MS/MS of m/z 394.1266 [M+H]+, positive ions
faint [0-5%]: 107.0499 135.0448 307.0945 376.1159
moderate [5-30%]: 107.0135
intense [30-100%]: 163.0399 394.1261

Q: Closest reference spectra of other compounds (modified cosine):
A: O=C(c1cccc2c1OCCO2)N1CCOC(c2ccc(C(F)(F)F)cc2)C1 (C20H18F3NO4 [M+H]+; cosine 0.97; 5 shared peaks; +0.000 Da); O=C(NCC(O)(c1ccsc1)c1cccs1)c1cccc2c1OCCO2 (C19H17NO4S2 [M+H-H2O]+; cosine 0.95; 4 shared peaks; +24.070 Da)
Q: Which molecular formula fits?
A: C20H18F3NO4
Q: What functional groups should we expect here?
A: amide; benzene ring; morpholine; trifluoromethyl
Q: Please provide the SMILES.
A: O1CCOc2c1cccc2C(=O)N1CCOC(c2cccc(C(F)(F)F)c2)C1
Q: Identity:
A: 4-(2,3-dihydro-1,4-benzodioxine-5-carbonyl)-2-[3-(trifluoromethyl)phenyl]morpholine
Q: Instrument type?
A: Bruker timsTOF Pro 2
Q: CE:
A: stepped 20/40/60 eV
Q: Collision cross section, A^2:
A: 187.2
